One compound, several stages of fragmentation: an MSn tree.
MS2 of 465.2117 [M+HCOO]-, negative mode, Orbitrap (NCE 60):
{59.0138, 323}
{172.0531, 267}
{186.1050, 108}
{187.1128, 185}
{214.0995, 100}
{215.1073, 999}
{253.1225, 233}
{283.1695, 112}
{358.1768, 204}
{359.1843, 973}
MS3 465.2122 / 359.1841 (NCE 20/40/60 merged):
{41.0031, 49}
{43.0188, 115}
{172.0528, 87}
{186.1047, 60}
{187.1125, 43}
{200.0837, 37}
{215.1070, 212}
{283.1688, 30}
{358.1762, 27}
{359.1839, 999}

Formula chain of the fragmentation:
C24H33O9-, minus C3H6O4 gives C21H27O5-
Predicted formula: C23H32O7. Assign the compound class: Prenol lipids / Diterpenoids. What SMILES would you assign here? COC(=O)C1(C)CCC(O)C2(C)c3cc(O)c(C(C)C)cc3C(O)C(OC(C)=O)C12.
